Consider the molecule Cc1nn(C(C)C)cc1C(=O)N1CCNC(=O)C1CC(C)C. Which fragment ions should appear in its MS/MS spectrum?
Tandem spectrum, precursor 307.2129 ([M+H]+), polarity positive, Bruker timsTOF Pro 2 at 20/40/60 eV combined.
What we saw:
109.0402 ... 94
151.0878 ... 24
152.0829 ... 86
194.1299 ... 35
237.1715 ... 33
265.1666 ... 13
279.2181 ... 36
307.2131 ... 100
